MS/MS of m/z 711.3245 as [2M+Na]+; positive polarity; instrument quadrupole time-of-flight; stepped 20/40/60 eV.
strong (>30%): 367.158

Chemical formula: C18H24N4OS.
